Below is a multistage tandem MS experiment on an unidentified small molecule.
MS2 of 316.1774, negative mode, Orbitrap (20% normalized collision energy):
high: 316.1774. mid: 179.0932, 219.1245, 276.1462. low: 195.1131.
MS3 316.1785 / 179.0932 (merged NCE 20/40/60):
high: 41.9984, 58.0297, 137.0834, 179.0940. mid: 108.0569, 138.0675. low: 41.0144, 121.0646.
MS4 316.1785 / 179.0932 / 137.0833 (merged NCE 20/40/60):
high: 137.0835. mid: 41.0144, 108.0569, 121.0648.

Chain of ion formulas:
C16H22N5O2-, minus C8H11NO gives C8H11N4O-, minus C2H2O gives C6H9N4-
Which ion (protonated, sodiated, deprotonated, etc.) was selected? [M-H]-
Formula: C16H23N5O2
Write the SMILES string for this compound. O=C(CC1CCCC(=O)N1)NCc1nnc(C2CC2)n1C1CC1
